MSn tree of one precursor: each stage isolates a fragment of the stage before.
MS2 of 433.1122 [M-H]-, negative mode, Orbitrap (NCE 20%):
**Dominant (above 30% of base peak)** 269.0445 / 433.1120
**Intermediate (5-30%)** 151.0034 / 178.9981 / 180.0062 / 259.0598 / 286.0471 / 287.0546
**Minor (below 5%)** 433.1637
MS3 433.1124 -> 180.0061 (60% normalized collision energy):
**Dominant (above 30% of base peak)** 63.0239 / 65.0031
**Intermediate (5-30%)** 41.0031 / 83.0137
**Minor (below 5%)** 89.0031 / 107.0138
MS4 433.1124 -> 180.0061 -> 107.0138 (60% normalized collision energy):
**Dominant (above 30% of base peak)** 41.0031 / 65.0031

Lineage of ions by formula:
C21H21O10- -(C13H17O5)-> C8H4O5- -(C2HO3)-> C6H3O2-
FORMULA	C21H22O10
CLASS	Phenylpropanoids and polyketides > Flavonoids > Flavonoid glycosides
NP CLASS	Shikimates and Phenylpropanoids > Flavonoids > Dihydroflavonols
SMILES	CC1OC(OC2C(=O)c3c(O)cc(O)cc3OC2c2ccc(O)cc2)C(O)C(O)C1O
NAME	Engeletin
REPORTED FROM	Vitis vinifera, Smilax glabra, Smilax china, Engelhardia roxburghiana, among others
